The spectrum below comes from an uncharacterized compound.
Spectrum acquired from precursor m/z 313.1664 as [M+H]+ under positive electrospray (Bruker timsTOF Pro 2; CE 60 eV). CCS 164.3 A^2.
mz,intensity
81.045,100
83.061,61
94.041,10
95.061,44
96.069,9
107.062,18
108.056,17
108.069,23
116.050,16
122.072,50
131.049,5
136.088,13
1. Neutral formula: C17H20N4O2
2. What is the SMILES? N#CCc1ccc(OCC(O)CN2CCn3cncc3C2)cc1
